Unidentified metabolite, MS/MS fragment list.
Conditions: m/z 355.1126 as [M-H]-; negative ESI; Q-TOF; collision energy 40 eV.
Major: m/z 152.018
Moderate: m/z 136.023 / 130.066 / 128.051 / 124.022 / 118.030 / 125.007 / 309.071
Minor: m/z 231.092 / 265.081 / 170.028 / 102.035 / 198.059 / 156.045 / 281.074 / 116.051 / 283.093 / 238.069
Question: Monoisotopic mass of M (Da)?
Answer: 356.1195
Question: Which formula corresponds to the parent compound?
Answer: C19H20N2O3S
Question: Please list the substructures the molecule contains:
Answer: ester, amide, benzene ring, indole, thiophene
Question: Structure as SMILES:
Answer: CCOC(=O)c1c(NC(=O)Cc2c[nH]c3ccccc23)sc(C)c1C
Question: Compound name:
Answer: ethyl 2-[2-(1H-indol-3-yl)acetamido]-4,5-dimethylthiophene-3-carboxylate
